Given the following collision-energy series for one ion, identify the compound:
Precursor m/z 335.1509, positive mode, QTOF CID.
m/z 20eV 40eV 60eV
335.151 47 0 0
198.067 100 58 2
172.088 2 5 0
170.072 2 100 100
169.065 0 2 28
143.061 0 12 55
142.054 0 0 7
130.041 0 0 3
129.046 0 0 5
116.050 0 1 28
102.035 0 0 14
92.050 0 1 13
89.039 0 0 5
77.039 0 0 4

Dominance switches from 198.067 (C11H8N3O+) to 170.072 (C10H8N3+) across the collision energy range.
- Note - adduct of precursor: [M+H]+
- Key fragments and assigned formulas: 198.067 C11H8N3O+, 170.072 C10H8N3+, 116.050 C8H6N+, 102.035 C7H4N+, 92.050 C6H6N+
- What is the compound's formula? C19H18N4O2
- Translate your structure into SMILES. CCOc1cccc(NC(=O)c2cccc(Nc3cnccn3)c2)c1
